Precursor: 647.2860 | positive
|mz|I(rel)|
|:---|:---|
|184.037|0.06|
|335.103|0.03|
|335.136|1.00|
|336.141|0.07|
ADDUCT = [2M+Na]+
NEUTRAL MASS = 312.1474
FORMULA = C18H20N2O3
FRAGMENTS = 335.136 C18H20N2NaO3+; 184.037 C9H7NNaO2+
SMILES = COc1ccc(CN(C)C(=O)c2cc3c([nH]c2=O)CCC3)cc1
INSTRUMENT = Bruker timsTOF Pro 2
COLLISION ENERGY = 20 eV
CCS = 259.1
